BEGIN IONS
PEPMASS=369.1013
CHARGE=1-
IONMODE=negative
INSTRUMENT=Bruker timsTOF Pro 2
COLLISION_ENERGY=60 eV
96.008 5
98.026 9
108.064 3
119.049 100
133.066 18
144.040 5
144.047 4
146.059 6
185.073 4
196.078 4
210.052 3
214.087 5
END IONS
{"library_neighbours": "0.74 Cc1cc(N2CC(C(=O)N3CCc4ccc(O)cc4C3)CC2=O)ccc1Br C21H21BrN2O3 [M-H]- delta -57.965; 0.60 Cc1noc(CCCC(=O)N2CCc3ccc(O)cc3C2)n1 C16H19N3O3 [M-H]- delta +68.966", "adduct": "[M-H]-", "formula": "C20H19ClN2O3", "fragments": "146.059 C9H8NO-, 133.066 C9H9O-, 119.049 C8H7O-, 98.026 C4H4NO2-, 96.008 C4H2NO2-", "smiles": "N1(c2ccccc2Cl)CC(C(=O)N2CCc3ccc(O)cc3C2)CC1=O"}
